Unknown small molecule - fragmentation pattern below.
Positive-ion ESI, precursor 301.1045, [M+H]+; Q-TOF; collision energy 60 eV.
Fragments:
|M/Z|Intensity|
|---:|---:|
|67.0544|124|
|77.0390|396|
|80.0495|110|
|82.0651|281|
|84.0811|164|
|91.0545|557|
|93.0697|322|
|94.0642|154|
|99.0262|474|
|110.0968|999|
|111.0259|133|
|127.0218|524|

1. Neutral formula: C13H20N2O2S2
2. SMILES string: Cc1cc(S(=O)(=O)NC2CC3CCC(C2)N3)sc1C
